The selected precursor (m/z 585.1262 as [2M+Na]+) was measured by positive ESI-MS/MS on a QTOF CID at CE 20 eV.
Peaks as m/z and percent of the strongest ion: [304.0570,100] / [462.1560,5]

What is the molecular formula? C11H11F4NO3.
